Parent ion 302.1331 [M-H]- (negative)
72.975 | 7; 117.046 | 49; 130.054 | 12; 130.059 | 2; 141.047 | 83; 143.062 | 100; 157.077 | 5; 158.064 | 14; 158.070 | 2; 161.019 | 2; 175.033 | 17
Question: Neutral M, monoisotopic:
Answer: 303.1405
Question: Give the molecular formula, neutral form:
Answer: C16H21N3OS
Question: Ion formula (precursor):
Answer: C16H20N3OS-
Question: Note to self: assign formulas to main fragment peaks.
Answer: 175.033 C9H7N2S-; 158.064 C7H12NOS-; 143.062 C9H7N2-; 130.054 C8H6N2-; 117.046 C7H5N2-
Question: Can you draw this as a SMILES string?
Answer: CC(SCC(=O)NC1CCCC1)c1nc2ccccc2[nH]1
Question: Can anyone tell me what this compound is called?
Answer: 2-{[1-(1H-1,3-benzodiazol-2-yl)ethyl]sulfanyl}-N-cyclopentylacetamide
Question: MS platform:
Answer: Bruker timsTOF Pro 2
Question: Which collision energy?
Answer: 60 eV
Question: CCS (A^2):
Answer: 172.2
